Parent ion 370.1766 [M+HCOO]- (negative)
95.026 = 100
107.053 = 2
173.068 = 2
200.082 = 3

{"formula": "C19H23N3O2", "fragments": "200.082 C11H10N3O-, 95.026 C4H3N2O-", "smiles": "CC1(C)C(C(=O)Nc2cccc(Cn3cccnc3=O)c2)C1(C)C", "name": "2,2,3,3-tetramethyl-N-{3-[(2-oxo-1,2-dihydropyrimidin-1-yl)methyl]phenyl}cyclopropane-1-carboxamide", "instrument": "Bruker timsTOF Pro 2", "collision_energy": "60 eV", "ccs": "195.0"}
